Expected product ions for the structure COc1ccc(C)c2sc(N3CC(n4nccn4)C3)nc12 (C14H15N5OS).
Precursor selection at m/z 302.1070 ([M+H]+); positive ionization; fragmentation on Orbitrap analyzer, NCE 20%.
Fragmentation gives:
-----
	62.0184 | 3
	207.0588 | 14 (C10H11N2OS+)
	233.0745 | 6 (C12H13N2OS+)
	302.1071 | 100 (C14H16N5OS+)
-----
